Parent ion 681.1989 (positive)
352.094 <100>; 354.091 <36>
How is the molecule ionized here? [2M+Na]+
Which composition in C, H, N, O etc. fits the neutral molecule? C16H16ClN5O
Give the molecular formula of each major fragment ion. 352.094 C16H16ClN5NaO+
Instrument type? Bruker timsTOF Pro 2
CE: 20 eV
CCS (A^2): 245.1
